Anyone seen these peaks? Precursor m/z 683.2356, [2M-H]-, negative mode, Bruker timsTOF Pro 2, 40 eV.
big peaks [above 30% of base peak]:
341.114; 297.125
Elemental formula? C18H18N2O5
Any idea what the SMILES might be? c1cncc(Oc2ccc(C(=O)N3CCOCC3CC(=O)O)cc2)c1
